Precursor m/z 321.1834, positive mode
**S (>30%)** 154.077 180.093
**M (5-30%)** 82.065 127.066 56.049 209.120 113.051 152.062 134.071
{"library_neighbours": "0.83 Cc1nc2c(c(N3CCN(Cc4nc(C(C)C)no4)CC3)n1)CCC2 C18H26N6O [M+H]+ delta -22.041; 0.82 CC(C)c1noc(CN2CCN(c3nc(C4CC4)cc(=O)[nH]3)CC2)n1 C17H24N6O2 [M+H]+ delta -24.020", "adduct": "[M+H]+", "neutral_mass": "320.1761", "formula": "C15H21FN6O", "smiles": "Cc1ncnc(N2CCN(Cc3nc(C(C)C)no3)CC2)c1F", "instrument": "Orbitrap ID-X", "collision_energy": "60% (normalized)"}
